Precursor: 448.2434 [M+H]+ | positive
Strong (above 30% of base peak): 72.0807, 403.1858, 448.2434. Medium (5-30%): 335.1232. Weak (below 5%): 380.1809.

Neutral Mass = 447.2358
Formula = C22H28F3N7
Precursor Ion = C22H29F3N7+
Fragments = 403.1858 C20H22F3N6+; 335.1232 C15H14F3N6+; 72.0807 C4H10N+
Neutral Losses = C2H7N (dimethylamine or ethylamine) to 403.1858
Smiles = CC(C1CC1)n1cnc2c(NCc3cccc(C(F)(F)F)c3)nc(NCCN(C)C)nc21
Instrument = Orbitrap ID-X
Collision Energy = NCE 20
